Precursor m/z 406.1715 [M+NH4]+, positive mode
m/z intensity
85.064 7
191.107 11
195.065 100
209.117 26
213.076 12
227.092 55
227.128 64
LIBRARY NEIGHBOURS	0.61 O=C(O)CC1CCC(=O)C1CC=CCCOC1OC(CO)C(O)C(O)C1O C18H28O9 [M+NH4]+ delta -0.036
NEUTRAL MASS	388.1369
FORMULA	C17H24O10
CLASS	Lipids and lipid-like molecules > Prenol lipids > Terpene glycosides
GROUPS	ester; ketone; alcohol; methoxy; glycoside
NAME	Verbenalin
SMILES	COC(=O)C1=COC(OC2OC(CO)C(O)C(O)C2O)C2C(C)CC(=O)C12
REPORTED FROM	Verbena officinalis, Verbena hastata, Penstemon secundiflorus, Verbena stricta, among others
INSTRUMENT	Orbitrap ID-X
COLLISION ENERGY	NCE 20%
